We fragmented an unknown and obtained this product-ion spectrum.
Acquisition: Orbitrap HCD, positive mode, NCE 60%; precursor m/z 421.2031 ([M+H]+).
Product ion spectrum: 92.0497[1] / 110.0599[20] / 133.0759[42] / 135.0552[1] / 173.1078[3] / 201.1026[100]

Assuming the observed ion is [M+H]+, M is 421.2031 - 1.0073 = 420.1958 Da.
5 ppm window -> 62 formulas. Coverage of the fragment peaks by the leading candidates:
C14H23F3N10O2 +0.2 ppm, 100%
C24H25FN4O2 -0.8 ppm, 100%
C27H24N4O +1.9 ppm, 100%
C25H29N2O2P -2.0 ppm, 100%
C19H25F5N4O +2.3 ppm, 100%
Candidates C24H25FN4O2 and C27H24N4O explain the spectrum equally; C24H25FN4O2 is correct (-0.8 ppm, RDBE 14).
Proposed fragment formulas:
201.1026 C12H13N2O+, loss of C12H13FN2O
173.1078 C11H13N2+, loss of C13H13FN2O2
133.0759 C8H9N2+, loss of C16H17FN2O2
To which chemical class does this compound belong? Organoheterocyclic compounds > Pyridopyrimidines
Our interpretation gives Ocaperidone (C24H25FN4O2): Cc1nc2c(C)cccn2c(=O)c1CCN1CCC(c2noc3cc(F)ccc23)CC1
